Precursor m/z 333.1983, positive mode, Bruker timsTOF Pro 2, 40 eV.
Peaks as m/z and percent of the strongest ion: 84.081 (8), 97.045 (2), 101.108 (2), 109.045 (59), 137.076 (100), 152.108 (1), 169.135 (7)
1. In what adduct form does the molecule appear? [M+H]+
2. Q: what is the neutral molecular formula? C19H25FN2O2
3. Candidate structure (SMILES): C1CC(NC(=O)C2CC2)CCN1C(=O)C(C)(C)c1cccc(F)c1
4. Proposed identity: N-{1-[2-(3-fluorophenyl)-2-methylpropanoyl]piperidin-4-yl}cyclopropanecarboxamide
